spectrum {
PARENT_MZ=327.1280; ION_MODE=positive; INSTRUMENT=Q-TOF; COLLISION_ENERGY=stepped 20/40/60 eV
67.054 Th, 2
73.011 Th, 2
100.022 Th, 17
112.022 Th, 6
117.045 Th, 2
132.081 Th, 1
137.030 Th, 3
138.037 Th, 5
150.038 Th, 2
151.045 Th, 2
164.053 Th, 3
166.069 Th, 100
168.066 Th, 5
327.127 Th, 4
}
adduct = [M+H]+
formula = C17H18N4OS
smiles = Cc1csc(C2(NC(=O)c3ccc(C#N)c(C)n3)CCCC2)n1
name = 5-cyano-6-methyl-N-[1-(4-methyl-1,3-thiazol-2-yl)cyclopentyl]pyridine-2-carboxamide
